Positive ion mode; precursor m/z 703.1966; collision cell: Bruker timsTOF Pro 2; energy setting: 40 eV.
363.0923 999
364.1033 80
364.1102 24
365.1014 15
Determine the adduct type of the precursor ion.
[2M+Na]+
Which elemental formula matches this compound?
C16H15F3N2O3
